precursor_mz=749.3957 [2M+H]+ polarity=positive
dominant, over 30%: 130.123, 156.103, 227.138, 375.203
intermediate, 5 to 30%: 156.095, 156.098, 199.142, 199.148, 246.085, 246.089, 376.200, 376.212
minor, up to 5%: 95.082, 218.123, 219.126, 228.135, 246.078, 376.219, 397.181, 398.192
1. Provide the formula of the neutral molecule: C19H26N4O4
2. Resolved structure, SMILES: COc1ccccc1-c1noc(C(C)NC(=O)N2CCC(C(C)O)CC2)n1
3. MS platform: Bruker timsTOF Pro 2
4. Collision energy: 40 eV
5. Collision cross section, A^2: 265.3
